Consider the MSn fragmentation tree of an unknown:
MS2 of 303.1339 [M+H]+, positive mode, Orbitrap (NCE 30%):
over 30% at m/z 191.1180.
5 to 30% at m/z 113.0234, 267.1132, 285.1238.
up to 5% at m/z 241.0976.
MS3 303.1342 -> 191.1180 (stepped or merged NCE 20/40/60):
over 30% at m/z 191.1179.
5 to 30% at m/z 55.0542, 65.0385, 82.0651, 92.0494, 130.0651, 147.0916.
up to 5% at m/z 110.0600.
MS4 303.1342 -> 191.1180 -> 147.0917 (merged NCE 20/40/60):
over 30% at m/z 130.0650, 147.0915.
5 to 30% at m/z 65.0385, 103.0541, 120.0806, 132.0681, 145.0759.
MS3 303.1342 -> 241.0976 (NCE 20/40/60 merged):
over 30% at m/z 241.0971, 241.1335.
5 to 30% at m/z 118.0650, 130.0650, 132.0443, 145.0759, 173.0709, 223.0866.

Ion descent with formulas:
C16H19N2O4+ -(C5H4O3)-> C11H15N2O+ -(C2H4O)-> C9H11N2+
C16H19N2O4+ -(C2H6O2)-> C14H13N2O2+
Formula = C16H18N2O4
Smiles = O=C1CCCCN1c1cccc(NC(=O)C2(C(=O)O)CC2)c1
